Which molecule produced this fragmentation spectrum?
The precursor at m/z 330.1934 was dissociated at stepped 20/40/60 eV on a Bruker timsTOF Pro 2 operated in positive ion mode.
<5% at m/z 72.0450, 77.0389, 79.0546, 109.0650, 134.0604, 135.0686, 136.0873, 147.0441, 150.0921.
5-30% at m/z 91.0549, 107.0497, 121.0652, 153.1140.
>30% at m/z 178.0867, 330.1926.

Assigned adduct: [M+H]+. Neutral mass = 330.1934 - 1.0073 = 329.1861 Da.
Of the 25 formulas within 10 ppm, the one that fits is C17H23N5O2 (+2.9 ppm, RDBE 9).
Fragments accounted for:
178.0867 C10H12NO2+, loss of C7H12N4
153.1140 C7H13N4+, loss of C10H11NO2
121.0652 C8H9O+, loss of C9H15N5O
107.0497 C7H7O+, loss of C10H17N5O
91.0549 C7H7+, loss of C10H17N5O2; benzyl/tropylium
Portions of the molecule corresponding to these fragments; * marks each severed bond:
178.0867 *Cc1ccccc1OCC(=O)NC
153.1140 *NC1CCc2nc(C)nn2C1
121.0652 *COc1ccccc1C*
91.0549 *Cc1ccccc1*
Record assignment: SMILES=CNC(=O)COc1ccccc1CNC1CCc2nc(C)nn2C1; formula=C17H23N5O2
